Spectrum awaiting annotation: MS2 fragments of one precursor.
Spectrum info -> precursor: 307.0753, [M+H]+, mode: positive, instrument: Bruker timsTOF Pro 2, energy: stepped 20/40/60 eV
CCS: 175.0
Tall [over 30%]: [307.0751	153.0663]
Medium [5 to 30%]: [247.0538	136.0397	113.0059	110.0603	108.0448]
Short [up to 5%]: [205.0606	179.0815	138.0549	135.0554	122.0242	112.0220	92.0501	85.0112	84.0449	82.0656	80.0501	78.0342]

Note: [M+H]+ assumed; M = 307.0753 - 1.0073 = 306.0680 Da.
Neutral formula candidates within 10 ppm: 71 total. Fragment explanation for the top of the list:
C11H15FN2O5S -1.8 ppm, 94%
C14H14N2O4S +1.9 ppm, 100%
C9H15ClN6O2S +4.7 ppm, 100%
Tie-break: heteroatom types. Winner C14H14N2O4S (+1.9 ppm, RDBE 9); runner-up C9H15ClN6O2S needs more element kinds.
Diagnostic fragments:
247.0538 C12H11N2O2S+, loss of acetic acid (C2H4O2)
153.0663 C7H9N2O2+, loss of C7H6O2S
136.0397 C7H6NO2+, loss of C7H9NO2S
110.0603 C6H8NO+, loss of C8H7NO3S
108.0448 C6H6NO+, loss of C8H9NO3S
Substructures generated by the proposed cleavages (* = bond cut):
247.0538 *C(NC(=O)c1ccc(=O)n(C)c1)c1cccs1
153.0663 *NC(=O)c1ccc(=O)n(C)c1
136.0397 *C(=O)c1ccc(=O)n(C)c1
110.0603 *c1ccc(=O)n(C)c1
Name: 3-[(1-methyl-6-oxo-1,6-dihydropyridin-3-yl)formamido]-3-(thiophen-2-yl)propanoic acid; Formula: C14H14N2O4S; SMILES: Cn1cc(C(=O)NC(CC(=O)O)c2cccs2)ccc1=O
